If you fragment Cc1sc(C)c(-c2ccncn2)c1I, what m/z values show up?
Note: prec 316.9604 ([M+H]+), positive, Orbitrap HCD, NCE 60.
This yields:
190.0556	37	C10H10N2S+
189.0478	999	C10H9N2S+
175.0322	355	C9H7N2S+
174.0244	94	C9H6N2S+
163.0447	52
162.0369	161
157.0757	148
156.0678	100
155.0600	48
148.0212	28
145.0757	43
136.0338	33
135.0259	42
132.0678	25
131.0600	87
130.0648	34
